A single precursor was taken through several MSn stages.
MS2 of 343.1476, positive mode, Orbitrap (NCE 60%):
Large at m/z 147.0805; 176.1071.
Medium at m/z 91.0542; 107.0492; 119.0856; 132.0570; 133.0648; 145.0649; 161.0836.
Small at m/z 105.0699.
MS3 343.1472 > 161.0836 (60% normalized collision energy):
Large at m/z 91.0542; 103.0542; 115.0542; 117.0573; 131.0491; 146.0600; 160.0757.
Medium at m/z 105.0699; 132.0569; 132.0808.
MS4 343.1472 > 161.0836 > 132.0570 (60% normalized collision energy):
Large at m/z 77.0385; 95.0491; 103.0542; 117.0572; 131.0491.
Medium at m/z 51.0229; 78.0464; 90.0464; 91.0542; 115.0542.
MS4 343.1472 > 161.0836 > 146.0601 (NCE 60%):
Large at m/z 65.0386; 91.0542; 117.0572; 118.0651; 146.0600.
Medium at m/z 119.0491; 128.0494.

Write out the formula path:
C19H23N2O2S+ -(C9H12NOS)-> C10H11NO+ -(CH3N)-> C9H8O+
C19H23N2O2S+ -(C9H12NOS)-> C10H11NO+ -(CH3)-> C9H8NO+
{"adduct": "[M+H]+", "formula": "C19H22N2O2S", "smiles": "C1CN(CC(=O)Nc2cccc(SC)c2)CCc2cc(O)ccc21"}
